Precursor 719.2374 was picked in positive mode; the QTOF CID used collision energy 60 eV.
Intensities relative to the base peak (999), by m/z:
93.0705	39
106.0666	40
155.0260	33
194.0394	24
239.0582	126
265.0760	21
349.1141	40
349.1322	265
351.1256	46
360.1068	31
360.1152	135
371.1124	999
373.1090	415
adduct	[2M+Na]+
formula	C18H21ClN2O3
smiles	O=C1C(C(=O)N2C3CCC2CC(O)C3)CCN1c1cccc(Cl)c1
